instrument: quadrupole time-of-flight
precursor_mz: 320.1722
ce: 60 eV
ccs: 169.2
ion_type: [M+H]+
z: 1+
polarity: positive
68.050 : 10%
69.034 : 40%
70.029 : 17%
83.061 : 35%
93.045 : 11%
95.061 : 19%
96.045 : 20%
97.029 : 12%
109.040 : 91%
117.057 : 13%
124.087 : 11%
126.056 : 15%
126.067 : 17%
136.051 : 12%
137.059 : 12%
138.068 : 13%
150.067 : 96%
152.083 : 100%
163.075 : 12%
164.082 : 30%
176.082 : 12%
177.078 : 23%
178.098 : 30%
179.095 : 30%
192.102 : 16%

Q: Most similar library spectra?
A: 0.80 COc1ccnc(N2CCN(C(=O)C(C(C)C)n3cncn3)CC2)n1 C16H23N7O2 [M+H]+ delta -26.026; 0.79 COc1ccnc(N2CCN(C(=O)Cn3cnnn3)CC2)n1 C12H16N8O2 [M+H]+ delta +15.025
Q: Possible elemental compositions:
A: C15H21N5O3 (+1.5 ppm), C15H29NO2S2 (+3.0 ppm), C9H22N9O2P (+4.7 ppm), C15H21F4N3 (-7.0 ppm); 21 CHNOPSFCl formulas within 10 ppm
Q: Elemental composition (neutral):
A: C15H21N5O3
Q: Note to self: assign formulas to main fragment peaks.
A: 179.095 C8H11N4O+, 178.098 C9H12N3O+, 164.082 C8H10N3O+, 152.083 C7H10N3O+, 150.067 C7H8N3O+, 109.040 C5H5N2O+, 83.061 C4H7N2+, 69.034 C4H5O+
Q: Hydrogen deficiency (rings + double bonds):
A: 8
Q: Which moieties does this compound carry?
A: amide, methoxy, piperazine, pyrimidine
Q: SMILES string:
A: CNC(=O)C1(C(=O)N2CCN(c3nccc(OC)n3)CC2)CC1
